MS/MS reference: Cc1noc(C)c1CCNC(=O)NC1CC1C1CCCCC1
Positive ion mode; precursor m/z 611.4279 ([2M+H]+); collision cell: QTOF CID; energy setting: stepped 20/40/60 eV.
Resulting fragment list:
{"masses": [306.2179, 140.1439, 167.0821, 81.0699, 123.1173, 196.1083, 141.1028, 124.0759],
 "heights": [1.00, 0.71, 0.16, 0.12, 0.12, 0.05, 0.04, 0.03],
 "label": ["C17H28N3O2+", "C9H18N+", "C8H11N2O2+", "C6H9+", "C9H15+", "C9H14N3O2+", "C7H13N2O+", "C7H10NO+"]}
Collision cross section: 254.9
